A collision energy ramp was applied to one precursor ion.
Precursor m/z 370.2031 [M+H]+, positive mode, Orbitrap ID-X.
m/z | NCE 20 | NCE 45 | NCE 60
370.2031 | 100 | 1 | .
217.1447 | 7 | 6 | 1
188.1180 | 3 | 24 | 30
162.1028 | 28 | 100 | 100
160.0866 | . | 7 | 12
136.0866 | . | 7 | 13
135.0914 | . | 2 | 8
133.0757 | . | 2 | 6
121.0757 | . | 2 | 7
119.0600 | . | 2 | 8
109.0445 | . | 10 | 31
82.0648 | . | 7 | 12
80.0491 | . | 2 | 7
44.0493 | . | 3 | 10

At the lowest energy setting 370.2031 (C20H25FN5O+) is the base peak; at the highest, 162.1028 (C9H12N3+) is.
Best-fit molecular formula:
C20H24FN5O
SMILES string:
O=C(CN1CCN(c2ccc(C3CC3)nn2)CC1)NCc1ccc(F)cc1
